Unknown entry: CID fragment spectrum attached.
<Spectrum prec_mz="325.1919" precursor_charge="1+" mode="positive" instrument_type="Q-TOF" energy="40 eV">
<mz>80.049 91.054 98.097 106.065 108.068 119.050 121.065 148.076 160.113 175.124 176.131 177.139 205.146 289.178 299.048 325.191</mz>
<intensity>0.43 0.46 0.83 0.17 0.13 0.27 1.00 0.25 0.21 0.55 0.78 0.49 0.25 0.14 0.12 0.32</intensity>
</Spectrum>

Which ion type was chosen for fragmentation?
[M+H]+
Formula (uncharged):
C20H24N2O2
Which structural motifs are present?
amide; methoxy; benzene ring; pyridine
Tentative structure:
COc1ccccc1CC(=O)N1CCCCCC1c1ccncc1
